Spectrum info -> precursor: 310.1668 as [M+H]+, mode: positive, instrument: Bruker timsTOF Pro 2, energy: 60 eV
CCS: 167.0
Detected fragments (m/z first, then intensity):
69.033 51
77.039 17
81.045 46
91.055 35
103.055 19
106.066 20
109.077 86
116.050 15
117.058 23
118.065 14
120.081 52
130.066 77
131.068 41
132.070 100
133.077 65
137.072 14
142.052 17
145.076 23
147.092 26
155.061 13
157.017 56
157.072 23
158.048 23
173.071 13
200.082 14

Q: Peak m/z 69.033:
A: C4H5O+
Q: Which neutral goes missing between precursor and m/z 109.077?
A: C11H11N3O
Q: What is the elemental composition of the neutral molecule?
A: C17H19N5O
Q: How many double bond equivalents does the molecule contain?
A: 11
Q: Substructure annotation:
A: amide; benzene ring; pyrazole
Q: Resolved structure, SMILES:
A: Cc1ccccc1-n1nccc1NC(=O)CCCn1cccn1
